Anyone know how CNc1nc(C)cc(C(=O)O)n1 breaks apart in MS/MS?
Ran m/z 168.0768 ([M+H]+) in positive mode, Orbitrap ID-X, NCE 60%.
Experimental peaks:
intense at m/z 57.0448	68.0496	81.0449	95.0606.
moderate at m/z 42.0339	54.0339	66.0213	66.0339	78.0340	80.0496	82.0527.
faint at m/z 41.0387	53.0387	82.0402	96.0446.
